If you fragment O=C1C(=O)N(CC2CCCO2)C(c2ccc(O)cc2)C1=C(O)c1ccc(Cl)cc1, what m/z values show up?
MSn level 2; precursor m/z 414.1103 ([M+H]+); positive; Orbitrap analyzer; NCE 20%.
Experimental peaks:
peak 414.1099 17
peak 396.0989 7
peak 320.0684 12
peak 313.0262 2
peak 292.0735 3
peak 285.0315 100
peak 147.0439 8
peak 138.9945 29
peak 102.0911 41
